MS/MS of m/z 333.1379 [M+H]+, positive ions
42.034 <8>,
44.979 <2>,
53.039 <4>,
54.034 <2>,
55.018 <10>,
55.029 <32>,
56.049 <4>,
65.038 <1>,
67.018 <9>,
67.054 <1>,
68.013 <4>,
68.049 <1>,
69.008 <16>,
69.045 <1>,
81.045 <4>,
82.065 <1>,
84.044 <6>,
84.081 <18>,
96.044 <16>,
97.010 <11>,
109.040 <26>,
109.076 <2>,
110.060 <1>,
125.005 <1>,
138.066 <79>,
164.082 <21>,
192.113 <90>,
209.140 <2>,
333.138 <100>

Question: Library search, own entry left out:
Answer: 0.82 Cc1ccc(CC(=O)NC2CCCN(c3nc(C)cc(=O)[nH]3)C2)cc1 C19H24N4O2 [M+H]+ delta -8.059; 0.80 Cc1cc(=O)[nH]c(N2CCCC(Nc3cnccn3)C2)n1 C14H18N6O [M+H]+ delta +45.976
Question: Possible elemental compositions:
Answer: C16H20N4O2S (-0.2 ppm), C10H26Cl2N6S (-3.2 ppm), C9H17FN10OS (+4.4 ppm); 32 CHNOPSFCl formulas within 5 ppm
Question: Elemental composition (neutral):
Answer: C16H20N4O2S
Question: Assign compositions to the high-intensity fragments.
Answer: 192.113 C10H14N3O+; 164.082 C8H10N3O+; 138.066 C6H8N3O+; 109.040 C5H5N2O+; 84.081 C5H10N+
Question: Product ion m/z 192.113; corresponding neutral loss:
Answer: C6H7NOS
Question: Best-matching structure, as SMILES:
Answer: Cc1cc(=O)nc(N2CCC(NC(=O)Cc3cccs3)CC2)[nH]1
Question: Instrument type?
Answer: Orbitrap ID-X, MSn scans merged into one pseudo-MS2
Question: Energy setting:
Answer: merged NCE 20/40/45/60
